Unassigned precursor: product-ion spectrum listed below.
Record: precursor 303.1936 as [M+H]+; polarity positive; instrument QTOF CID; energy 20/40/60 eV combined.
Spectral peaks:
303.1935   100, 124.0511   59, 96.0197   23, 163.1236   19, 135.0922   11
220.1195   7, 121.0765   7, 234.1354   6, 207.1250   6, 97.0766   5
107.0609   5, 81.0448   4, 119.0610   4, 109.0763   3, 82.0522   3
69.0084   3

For [M+H]+ the neutral molecule weighs 303.1936 - 1.0073 = 302.1863.
Searched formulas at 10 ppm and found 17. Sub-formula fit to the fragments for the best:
C12H23FN6O2 -1.1 ppm, 84%
C15H22N6O +2.7 ppm, 98%
C13H27N4O2P -2.8 ppm, 84%
C12H26N6OS -8.5 ppm, 84%
Most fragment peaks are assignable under C15H22N6O, so it is kept (+2.7 ppm, RDBE 8).
Assigned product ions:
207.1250 C10H15N4O+, loss of C5H8N2
163.1236 C10H15N2+, loss of C5H8N4O
135.0922 C8H11N2+, loss of C7H12N4O
124.0511 C5H6N3O+, loss of C10H17N3
121.0765 C7H9N2+, loss of C8H14N4O
97.0766 C5H9N2+, loss of C10H14N4O
96.0197 C3H2N3O+, loss of C12H21N3
Fragment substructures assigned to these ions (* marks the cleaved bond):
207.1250 *C1CCCCN1C(=O)c1cnn(CC)n1
163.1236 *CCCCC(*)c1nccn1CC
135.0922 *CCC(*)c1nccn1CC
124.0511 *C(=O)c1cnn(CC)n1
Result: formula C15H22N6O, SMILES CCn1ncc(C(=O)N2CCCCC2c2nccn2CC)n1
Stereo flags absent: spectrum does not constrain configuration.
